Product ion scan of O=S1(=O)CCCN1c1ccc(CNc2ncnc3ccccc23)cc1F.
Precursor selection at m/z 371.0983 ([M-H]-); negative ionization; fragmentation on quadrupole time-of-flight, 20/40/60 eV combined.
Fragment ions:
# Strong [above 30% of base peak]
371.099 [C18H16FN4O2S-] 279.105 [C16H12FN4-]
# Medium [5-30%]
307.138 [C18H16FN4-] 142.042
# Weak [below 5%]
307.108 131.063 122.038 115.029 [C7H3N2-]
CCS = 202.7
